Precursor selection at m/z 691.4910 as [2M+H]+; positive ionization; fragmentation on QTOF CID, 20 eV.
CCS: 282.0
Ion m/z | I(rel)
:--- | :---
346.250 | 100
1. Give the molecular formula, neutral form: C20H31N3O2
2. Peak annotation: 346.250 C20H32N3O2+
3. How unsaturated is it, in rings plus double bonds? 7
